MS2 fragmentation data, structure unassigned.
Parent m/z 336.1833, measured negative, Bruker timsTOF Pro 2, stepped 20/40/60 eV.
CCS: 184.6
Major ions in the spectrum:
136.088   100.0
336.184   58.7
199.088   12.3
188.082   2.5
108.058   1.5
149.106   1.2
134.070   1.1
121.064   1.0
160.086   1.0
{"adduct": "[M-H]-", "formula": "C19H23N5O", "smiles": "CCc1nc(C)cc(NC2CC(=O)N(C3CC3)C2c2cccnc2)n1"}
